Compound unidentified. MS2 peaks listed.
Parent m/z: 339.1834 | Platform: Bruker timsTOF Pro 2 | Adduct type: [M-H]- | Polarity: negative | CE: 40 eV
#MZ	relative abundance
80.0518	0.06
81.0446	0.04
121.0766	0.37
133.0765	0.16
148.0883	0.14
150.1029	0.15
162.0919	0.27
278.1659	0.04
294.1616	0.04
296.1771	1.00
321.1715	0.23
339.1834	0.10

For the [M-H]- case the neutral comes to 339.1834 + 1.0073 = 340.1907 Da.
Candidates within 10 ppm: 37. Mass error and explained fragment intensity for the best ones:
C16H25FN4O3 -1.2 ppm, 100%
C19H24N4O2 +2.2 ppm, 100%
C12H21FN10O +6.7 ppm, 99%
C16H28N4O2S -7.7 ppm, 99%
Equal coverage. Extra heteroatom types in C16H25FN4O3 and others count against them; C19H24N4O2 stands (+2.2 ppm, RDBE 10).
Identify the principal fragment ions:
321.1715 C19H21N4O-, loss of water (H2O)
296.1771 C18H22N3O-, loss of isocyanic acid (CHNO)
162.0919 C10H12NO-, loss of C9H11N3O
150.1029 C8H12N3-, loss of C11H11NO2
148.0883 C8H10N3-, loss of C11H13NO2
133.0765 C8H9N2-, loss of C11H14N2O2
121.0766 C7H9N2-, loss of C12H14N2O2
Rough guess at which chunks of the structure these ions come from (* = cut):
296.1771 *c1cc(C2CCCN(C(=O)c3ccc(C(C)C)cc3)C2)n[nH]1
162.0919 *N(*)C(=O)c1ccc(C(C)C)cc1
150.1029 *c1cc(C2CCCN(*)C2)n[nH]1
148.0883 *c1cc(C2CCCN(*)C2)n[nH]1
The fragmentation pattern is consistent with CC(C)c1ccc(C(=O)N2CCCC(c3cc(C(N)=O)[nH]n3)C2)cc1, formula C19H24N4O2.
